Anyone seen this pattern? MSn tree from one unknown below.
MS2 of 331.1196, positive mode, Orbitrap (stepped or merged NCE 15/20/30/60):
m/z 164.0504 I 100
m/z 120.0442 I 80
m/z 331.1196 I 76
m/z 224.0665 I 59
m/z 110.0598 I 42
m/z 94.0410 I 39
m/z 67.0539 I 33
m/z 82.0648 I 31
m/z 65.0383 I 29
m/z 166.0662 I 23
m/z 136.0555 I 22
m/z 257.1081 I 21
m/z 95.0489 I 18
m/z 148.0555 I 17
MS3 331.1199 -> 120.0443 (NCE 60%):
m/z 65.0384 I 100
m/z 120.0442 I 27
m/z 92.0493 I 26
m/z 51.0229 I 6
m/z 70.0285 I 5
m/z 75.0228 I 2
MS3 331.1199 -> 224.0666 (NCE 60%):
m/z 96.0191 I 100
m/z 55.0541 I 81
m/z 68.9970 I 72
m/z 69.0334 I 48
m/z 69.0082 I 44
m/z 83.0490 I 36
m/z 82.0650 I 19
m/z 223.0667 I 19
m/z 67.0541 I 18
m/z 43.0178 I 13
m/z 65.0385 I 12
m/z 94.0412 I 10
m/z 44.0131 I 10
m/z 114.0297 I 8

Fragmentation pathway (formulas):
C16H16FN4O3+ -(C9H10FN3O2)-> C7H6NO+
adduct: [M+H]+
formula: C16H15FN4O3
smiles: c1c(C(=O)Nc2cccc(F)c2C)nnn1CC(O)c1ccco1
